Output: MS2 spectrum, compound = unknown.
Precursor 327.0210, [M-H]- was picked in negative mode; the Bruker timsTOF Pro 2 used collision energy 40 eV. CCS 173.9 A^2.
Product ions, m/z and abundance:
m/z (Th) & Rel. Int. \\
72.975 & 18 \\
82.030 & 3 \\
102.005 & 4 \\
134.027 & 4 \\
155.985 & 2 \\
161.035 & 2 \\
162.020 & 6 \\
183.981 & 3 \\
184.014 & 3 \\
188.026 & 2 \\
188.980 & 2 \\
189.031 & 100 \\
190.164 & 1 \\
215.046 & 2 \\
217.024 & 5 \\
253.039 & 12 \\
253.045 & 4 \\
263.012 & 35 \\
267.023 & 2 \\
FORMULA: C13H13ClN2O4S
SMILES: O=C(CN1CSCC1=O)Nc1cc2c(cc1Cl)OCCO2
NAME: N-(7-chloro-2,3-dihydro-1,4-benzodioxin-6-yl)-2-(4-oxo-1,3-thiazolidin-3-yl)acetamide
